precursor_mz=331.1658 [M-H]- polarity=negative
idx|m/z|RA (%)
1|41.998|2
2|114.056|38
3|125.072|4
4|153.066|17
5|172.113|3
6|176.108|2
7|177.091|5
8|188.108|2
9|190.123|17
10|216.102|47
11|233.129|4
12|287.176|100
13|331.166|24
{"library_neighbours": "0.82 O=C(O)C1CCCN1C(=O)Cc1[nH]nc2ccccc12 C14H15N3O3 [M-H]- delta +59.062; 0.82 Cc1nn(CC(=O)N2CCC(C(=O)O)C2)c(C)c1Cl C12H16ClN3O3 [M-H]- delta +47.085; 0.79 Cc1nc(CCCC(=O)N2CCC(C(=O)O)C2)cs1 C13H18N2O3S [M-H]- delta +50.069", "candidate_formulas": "C18H24N2O4 (-1.6 ppm), C10H26ClFN6O3 (-2.5 ppm), C11H21FN8O3 (+3.0 ppm), C18H27ClF2O (+3.7 ppm); 18 CHNOPSFCl formulas within 5 ppm", "formula": "C18H24N2O4", "groups": "carboxylic acid, amide, benzene ring", "smiles": "C1(C(NC(=O)CNC(=O)c2ccc(C(C)(C)C)cc2)C(=O)O)CC1", "instrument": "Orbitrap ID-X", "collision_energy": "NCE 30%"}
